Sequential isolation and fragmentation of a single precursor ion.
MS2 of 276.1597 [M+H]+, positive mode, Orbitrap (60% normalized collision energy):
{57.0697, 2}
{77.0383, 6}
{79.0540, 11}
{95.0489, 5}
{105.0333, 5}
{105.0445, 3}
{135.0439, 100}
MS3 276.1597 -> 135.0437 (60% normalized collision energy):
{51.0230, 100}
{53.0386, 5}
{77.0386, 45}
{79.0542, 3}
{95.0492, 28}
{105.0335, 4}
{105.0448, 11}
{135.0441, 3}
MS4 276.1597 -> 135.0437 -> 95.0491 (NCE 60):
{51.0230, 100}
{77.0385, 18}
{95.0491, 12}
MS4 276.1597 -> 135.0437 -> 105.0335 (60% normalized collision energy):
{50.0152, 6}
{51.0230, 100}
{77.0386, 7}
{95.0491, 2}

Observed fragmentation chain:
C16H22NO3+ -(C8H15NO)-> C8H7O2+ -(C2O)-> C6H7O+
C16H22NO3+ -(C8H15NO)-> C8H7O2+ -(CH2O)-> C7H5O+
{"formula": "C16H21NO3", "class": "Benzodioxoles", "smiles": "CC(C)CNC(=O)CCC=Cc1ccc2c(c1)OCO2"}
